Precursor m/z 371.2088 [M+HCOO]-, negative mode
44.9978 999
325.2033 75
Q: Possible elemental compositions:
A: C19H26N4O (-0.2 ppm), C15H31FO6 (+0.4 ppm), C11H28ClFN8 (-1.1 ppm), C14H26F4N4 (+3.8 ppm), C12H23FN10 (+4.5 ppm); 11 CHNOPSFCl formulas within 5 ppm
Q: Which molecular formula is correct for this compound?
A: C19H26N4O
Q: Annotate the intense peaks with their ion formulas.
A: 325.2033 C19H25N4O-
Q: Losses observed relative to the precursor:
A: CH2O2 (formic acid from the adduct) to 325.2033
Q: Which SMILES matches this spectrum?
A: c1(CC(=O)NCC2CNCC2c2cncn2C)cccc(CC)c1
Q: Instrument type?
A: Orbitrap ID-X
Q: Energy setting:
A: NCE 20
